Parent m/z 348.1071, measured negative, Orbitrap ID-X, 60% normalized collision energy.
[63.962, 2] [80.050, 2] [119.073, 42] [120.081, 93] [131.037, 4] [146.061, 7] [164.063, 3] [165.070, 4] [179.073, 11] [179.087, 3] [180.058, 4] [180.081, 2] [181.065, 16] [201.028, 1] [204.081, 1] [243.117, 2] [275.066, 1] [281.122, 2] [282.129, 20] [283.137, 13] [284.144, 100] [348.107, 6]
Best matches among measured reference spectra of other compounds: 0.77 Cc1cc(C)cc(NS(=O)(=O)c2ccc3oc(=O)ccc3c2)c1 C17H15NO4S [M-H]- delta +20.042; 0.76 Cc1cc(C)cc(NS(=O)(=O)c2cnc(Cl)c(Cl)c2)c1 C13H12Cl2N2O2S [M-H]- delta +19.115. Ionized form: [M-H]-. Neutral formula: C21H19NO2S. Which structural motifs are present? aniline nitrogen; sulfonamide; benzene ring. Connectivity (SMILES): Cc1cc(C)cc(NS(=O)(=O)c2ccc3c(c2)Cc2ccccc2-3)c1.
